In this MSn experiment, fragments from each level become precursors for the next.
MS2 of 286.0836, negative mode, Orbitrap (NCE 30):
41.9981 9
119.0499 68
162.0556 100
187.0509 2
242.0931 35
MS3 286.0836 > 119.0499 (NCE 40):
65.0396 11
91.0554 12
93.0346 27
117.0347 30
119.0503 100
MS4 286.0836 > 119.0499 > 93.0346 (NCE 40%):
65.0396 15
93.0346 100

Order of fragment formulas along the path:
C14H12N3O4- -(C6H5N3O3)-> C8H7O- -(C2H2)-> C6H5O-
Adduct	[M-H]-
Formula	C14H13N3O4
Smiles	O=C(O)Cn1ccc(NC(=O)c2ccc3c(c2)CCO3)n1
